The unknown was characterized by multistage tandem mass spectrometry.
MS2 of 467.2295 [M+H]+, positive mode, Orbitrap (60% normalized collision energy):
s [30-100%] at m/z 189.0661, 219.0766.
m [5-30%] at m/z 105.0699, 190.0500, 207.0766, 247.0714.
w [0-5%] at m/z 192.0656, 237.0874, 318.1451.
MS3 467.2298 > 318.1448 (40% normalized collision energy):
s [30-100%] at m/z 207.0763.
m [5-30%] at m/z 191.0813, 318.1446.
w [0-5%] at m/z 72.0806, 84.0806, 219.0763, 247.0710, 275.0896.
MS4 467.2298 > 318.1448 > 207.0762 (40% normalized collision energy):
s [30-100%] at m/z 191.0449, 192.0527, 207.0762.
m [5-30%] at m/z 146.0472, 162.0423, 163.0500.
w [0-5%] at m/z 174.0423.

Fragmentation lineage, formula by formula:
C25H31N4O5+ -(C9H11NO)-> C16H20N3O4+ -(C6H9NO)-> C10H11N2O3+
{"formula": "C25H30N4O5", "smiles": "C(=O)(NCCc1ccccc1)C(NC(=O)Cn1cnc2cc(OC)c(OC)cc2c1=O)C(C)C"}
